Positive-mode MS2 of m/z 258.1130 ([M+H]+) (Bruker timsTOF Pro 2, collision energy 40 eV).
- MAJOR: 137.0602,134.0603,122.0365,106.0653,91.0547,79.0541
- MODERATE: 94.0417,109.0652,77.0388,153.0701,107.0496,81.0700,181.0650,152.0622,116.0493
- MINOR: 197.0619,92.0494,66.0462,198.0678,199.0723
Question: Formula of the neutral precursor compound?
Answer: C15H15NO3
Question: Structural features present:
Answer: amide; methoxy; benzene ring
Question: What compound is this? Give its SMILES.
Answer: COc1ccccc1OCc1cccc(C(N)=O)c1
Question: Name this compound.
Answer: 3-[(2-methoxyphenoxy)methyl]benzamide
